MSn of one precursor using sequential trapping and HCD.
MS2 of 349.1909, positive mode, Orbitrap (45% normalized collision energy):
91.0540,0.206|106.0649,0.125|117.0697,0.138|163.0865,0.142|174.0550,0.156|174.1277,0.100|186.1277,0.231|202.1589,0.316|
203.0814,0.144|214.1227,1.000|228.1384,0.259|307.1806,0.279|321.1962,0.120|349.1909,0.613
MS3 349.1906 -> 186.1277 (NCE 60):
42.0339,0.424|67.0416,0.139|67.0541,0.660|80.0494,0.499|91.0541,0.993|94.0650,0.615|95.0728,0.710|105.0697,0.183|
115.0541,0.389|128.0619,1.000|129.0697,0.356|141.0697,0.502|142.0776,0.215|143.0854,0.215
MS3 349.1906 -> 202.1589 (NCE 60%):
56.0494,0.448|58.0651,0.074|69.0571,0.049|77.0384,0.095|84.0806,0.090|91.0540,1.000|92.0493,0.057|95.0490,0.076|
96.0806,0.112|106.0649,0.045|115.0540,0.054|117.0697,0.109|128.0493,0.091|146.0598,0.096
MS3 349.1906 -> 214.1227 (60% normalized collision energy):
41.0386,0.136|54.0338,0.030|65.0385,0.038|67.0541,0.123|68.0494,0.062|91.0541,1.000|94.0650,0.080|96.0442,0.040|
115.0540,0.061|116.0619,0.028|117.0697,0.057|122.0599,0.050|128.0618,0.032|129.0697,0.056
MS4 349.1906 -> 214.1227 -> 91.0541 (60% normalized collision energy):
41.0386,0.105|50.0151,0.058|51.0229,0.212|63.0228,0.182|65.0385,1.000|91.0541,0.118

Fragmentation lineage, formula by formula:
C22H25N2O2+ -(C9H9NO2)-> C13H16N+
C22H25N2O2+ -(C8H5NO2)-> C14H20N+
C22H25N2O2+ -(C8H9NO)-> C14H16NO+ -(C7H9NO)-> C7H7+
adduct	[M+H]+
formula	C22H24N2O2
smiles	c1ccccc1N1C(=O)CC(N2CCC(Cc3ccccc3)CC2)C1=O
